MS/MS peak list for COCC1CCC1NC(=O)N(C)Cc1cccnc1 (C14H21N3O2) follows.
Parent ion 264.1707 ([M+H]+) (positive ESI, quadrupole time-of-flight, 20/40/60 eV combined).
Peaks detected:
strong [30-100%]: 92.051 [C6H6N+] | medium [5-30%]: 80.051 [C5H6N+]	94.066 [C6H8N+]	123.093 [C7H11N2+]	149.072 [C8H9N2O+]	166.099 [C8H12N3O+]	232.145 [C13H18N3O+]	264.172 [C14H22N3O2+] | weak [0-5%]: 107.061 [C6H7N2+]	121.077 [C7H9N2+]	175.124
